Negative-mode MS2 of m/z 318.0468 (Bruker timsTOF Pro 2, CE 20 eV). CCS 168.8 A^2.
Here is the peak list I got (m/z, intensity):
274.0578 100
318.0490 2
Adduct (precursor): [M-H]-. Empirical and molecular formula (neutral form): C12H17NO5S2. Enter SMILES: Cc1cc(C)c(S(=O)(=O)N2CCOCC2CC(=O)O)s1.
